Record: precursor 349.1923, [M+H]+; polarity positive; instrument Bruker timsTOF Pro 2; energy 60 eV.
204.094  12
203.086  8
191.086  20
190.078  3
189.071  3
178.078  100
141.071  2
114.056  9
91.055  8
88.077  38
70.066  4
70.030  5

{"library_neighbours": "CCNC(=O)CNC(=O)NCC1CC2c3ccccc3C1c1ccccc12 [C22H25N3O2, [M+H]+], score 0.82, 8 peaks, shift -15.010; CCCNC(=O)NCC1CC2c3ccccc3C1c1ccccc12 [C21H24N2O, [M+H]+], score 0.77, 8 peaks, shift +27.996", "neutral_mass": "348.1838", "candidate_formulas": "C16H29ClF4O (+2.1 ppm), C22H24N2O2 (+3.6 ppm), C14H29ClN6S (-3.6 ppm), C14H28N4O4S (+5.4 ppm), C11H24N8O5 (-5.6 ppm); 39 CHNOPSFCl formulas within 10 ppm", "formula": "C22H24N2O2", "fragments": "204.094 C16H12+; 191.086 C15H11+; 178.078 C14H10+; 114.056 C5H8NO2+; 88.077 C4H10NO+", "groups": "urea; benzene ring; morpholine", "smiles": "c12ccccc1C1CC(CNC(=O)N3CCOCC3)C2c2ccccc21"}
